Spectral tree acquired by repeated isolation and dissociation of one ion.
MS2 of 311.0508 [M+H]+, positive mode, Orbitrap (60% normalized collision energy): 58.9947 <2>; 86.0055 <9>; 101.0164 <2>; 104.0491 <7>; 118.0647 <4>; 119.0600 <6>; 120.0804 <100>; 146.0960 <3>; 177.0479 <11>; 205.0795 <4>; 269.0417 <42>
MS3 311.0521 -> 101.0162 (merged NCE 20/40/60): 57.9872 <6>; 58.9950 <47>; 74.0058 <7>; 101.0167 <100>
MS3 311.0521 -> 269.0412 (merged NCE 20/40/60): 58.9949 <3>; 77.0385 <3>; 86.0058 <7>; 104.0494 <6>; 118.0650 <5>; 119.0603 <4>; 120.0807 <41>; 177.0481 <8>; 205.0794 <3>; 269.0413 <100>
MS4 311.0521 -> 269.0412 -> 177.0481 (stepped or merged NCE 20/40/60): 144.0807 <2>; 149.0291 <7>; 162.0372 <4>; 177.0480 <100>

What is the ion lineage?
C13H15N2O3S2+ -(C2H2O)-> C11H13N2O2S2+ -(C2H4O2S)-> C9H9N2S+
{"formula": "C13H14N2O3S2", "smiles": "O=C(C)N=C1SC2CS(=O)(=O)CC2N1c1ccccc1"}
